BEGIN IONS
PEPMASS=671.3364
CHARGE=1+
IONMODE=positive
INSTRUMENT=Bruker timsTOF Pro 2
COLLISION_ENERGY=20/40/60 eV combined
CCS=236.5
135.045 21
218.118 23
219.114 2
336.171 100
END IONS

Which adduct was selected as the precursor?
[2M+H]+
Q: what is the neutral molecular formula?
C20H21N3O2
Formula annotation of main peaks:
336.171 C20H22N3O2+; 218.118 C13H16NO2+; 135.045 C8H7O2+
What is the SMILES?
O=C(c1cccc(CO)c1)N1CCCC(n2cnc3ccccc32)C1
